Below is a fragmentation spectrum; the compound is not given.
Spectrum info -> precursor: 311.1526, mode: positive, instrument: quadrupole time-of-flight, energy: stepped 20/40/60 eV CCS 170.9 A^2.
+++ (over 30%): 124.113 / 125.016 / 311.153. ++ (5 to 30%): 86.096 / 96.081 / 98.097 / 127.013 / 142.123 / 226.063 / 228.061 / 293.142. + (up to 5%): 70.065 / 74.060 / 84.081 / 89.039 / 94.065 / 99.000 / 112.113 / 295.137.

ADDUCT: [M+H]+
NEUTRAL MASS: 310.1448
PRECURSOR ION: C16H24ClN2O2+
FRAGMENTS: 226.063 C11H13ClNO2+; 125.016 C7H6Cl+; 124.113 C8H14N+
NEUTRAL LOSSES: C5H11N (piperidine) to 226.063
DIAGNOSTIC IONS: 125.016 = chlorobenzyl
FORMULA: C16H23ClN2O2
RDBE: 6
GROUPS: amide; alcohol; tertiary amine; benzene ring; piperidine; aryl chloride
SMILES: O=C(Cc1cccc(Cl)c1)NCC(O)CN1CCCCC1
